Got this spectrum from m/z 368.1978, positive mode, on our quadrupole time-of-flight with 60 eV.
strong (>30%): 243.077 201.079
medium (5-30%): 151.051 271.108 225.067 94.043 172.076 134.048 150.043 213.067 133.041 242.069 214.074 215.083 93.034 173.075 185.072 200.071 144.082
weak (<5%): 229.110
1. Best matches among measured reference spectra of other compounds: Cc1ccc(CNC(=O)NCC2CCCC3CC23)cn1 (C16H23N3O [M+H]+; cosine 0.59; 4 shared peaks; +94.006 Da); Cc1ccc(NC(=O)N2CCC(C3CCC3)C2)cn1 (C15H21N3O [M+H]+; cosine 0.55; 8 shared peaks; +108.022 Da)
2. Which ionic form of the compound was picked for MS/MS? [M+H]+
3. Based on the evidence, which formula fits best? C21H25N3O3
4. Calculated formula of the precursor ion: C21H26N3O3+
5. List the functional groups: urea, benzene ring, pyridine, piperidine
6. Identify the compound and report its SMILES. CCOc1ccc(Oc2cc(CNC(=O)N3CCC4CC4C3)ccn2)cc1
